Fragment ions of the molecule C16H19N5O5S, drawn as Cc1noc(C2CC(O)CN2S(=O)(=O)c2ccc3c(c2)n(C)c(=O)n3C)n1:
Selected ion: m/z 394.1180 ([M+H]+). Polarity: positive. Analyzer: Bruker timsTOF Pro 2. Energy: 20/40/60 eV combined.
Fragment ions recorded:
> 30 %: 161.071 [C9H9N2O+] / 225.033 [C9H9N2O3S+] / 310.086 [C13H16N3O4S+]
5–30 %: 68.049 [C4H6N+] / 92.049 / 118.053 [C7H6N2+] / 133.076 [C8H9N2+] / 149.071 [C8H9N2O+] / 177.066
≤ 5 %: 227.030 / 312.084 / 394.118 [C16H20N5O5S+]
CCS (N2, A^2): 191.1
